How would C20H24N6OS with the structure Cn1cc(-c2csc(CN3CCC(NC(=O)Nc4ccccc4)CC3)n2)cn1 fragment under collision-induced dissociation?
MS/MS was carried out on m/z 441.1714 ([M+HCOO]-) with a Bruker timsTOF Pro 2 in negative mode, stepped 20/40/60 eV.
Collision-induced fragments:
92.051:960
137.018:76
302.108:684
395.166:1000
441.173:45
